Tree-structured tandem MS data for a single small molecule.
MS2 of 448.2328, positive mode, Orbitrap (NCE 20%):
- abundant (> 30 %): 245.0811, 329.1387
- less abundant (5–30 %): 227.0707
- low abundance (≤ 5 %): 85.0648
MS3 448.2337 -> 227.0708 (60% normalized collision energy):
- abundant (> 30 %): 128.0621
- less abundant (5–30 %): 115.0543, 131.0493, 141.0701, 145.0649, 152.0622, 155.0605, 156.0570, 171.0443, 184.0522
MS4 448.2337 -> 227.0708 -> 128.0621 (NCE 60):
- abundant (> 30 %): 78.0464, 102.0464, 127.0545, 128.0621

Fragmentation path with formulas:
C24H34NO7+ -(C10H23NO4)-> C14H11O3+
Q: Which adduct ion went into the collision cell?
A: [M+NH4]+
Q: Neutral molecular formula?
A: C24H30O7
Q: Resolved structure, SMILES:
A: CC(C)CC(=O)OC1c2c(ccc3ccc(=O)oc23)OC(C)(C)C1OC(=O)CC(C)C
Q: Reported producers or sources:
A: Glehnia littoralis
